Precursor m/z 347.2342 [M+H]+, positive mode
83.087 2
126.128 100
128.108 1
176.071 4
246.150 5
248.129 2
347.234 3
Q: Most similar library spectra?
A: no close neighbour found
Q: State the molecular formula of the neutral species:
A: C20H30N2O3
Q: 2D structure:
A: CC1CCCCN1CCOc1ccccc1C(=O)N1CCCC(O)C1
Q: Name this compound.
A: 1-{2-[2-(2-methylpiperidin-1-yl)ethoxy]benzoyl}piperidin-3-ol
Q: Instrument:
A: Bruker timsTOF Pro 2
Q: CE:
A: 40 eV
